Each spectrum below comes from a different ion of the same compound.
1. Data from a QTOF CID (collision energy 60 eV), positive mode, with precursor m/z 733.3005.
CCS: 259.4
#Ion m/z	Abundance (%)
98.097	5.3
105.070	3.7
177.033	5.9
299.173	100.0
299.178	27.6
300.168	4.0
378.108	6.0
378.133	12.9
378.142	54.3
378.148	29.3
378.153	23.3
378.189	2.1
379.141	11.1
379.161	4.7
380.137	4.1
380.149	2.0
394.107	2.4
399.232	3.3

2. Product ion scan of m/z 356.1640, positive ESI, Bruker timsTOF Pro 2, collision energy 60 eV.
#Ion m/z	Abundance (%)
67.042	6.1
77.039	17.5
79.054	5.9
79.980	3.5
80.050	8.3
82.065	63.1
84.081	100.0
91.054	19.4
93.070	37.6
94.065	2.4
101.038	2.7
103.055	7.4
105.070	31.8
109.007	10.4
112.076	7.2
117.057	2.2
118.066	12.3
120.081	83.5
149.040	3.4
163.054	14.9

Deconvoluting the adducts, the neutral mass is 355.1556 from 733.3005 as [2M+Na]+; 355.1567 from 356.1640 as [M+H]+.
Q: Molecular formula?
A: C16H25N3O4S
Q: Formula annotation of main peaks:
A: from the [M+H]+ precursor, 120.081 C8H10N+, 105.070 C8H9+, 93.070 C7H9+, 84.081 C5H10N+, 82.065 C5H8N+
Q: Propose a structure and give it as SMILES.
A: CCOCc1ccccc1CNC(=O)C1CCN(S(N)(=O)=O)CC1
